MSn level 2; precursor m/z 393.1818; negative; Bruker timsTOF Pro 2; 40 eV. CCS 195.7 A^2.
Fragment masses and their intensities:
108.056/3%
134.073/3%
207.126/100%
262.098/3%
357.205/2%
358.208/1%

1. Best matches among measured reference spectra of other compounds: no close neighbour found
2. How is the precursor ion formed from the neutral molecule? [M+Cl]-
3. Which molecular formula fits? C18H26N6O2
4. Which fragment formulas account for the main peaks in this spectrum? 207.126 C10H15N4O-, 134.073 C7H8N3-
5. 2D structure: Cc1nccc(NC2COCCC2NC(=O)Cc2c(C)nn(C)c2C)n1
